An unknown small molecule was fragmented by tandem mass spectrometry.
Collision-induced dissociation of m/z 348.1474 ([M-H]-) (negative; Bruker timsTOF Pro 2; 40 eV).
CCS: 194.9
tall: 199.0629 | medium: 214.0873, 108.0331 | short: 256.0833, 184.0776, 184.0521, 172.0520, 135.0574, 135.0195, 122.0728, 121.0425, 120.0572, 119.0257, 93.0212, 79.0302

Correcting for [M-H]-, the parent compound comes out at 348.1474 + 1.0073 = 349.1547 Da.
For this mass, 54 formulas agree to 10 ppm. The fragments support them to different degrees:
C14H22F3N5S -0.4 ppm, 100%
C13H25Cl2N7 -0.5 ppm, 100%
C19H19N5O2 +2.3 ppm, 100%
C14H20ClN9 +4.7 ppm, 100%
Both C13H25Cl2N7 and C19H19N5O2 rationalize the MS/MS pattern to the same extent, and the correct formula is C19H19N5O2 (+2.3 ppm, RDBE 13).
Interpreting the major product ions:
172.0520 C9H6N3O-, loss of C10H12N2O
135.0195 C6H3N2O2-, loss of C13H15N3
121.0425 C6H5N2O-, loss of C13H13N3O
119.0257 C6H3N2O-, loss of C13H15N3O
Annotation: CN(Cc1cnccn1)C(=O)Nc1ccnc(OCc2ccccc2)c1, C19H19N5O2
